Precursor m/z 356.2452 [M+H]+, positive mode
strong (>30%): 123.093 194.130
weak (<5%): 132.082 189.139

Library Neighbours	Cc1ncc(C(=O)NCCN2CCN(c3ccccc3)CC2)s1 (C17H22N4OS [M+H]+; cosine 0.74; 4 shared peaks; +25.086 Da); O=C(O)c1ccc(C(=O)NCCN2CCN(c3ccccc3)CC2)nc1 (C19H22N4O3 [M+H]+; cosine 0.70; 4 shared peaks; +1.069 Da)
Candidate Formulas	C17H30FN5O2 (-1.2 ppm), C20H29N5O (+2.0 ppm), C12H33N7O3S (+3.8 ppm), C17H35F2NO2S (+6.4 ppm); 18 CHNOPSFCl formulas within 10 ppm
Formula	C20H29N5O
Fragments	194.130 C10H16N3O+; 123.093 C7H11N2+
Smiles	Cc1nn(C)c(C)c1CC(=O)NCCN1CCN(c2ccccc2)CC1
Name	N-[2-(4-phenylpiperazin-1-yl)ethyl]-2-(1,3,5-trimethyl-1H-pyrazol-4-yl)acetamide
Instrument	Bruker timsTOF Pro 2
Collision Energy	40 eV
Ccs	197.0
